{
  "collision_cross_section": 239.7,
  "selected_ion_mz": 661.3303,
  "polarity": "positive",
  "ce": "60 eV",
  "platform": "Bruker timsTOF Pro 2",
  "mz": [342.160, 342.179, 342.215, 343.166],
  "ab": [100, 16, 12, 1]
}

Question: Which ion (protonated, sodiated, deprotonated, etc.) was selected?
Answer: [2M+Na]+
Question: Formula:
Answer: C17H22FN3O2
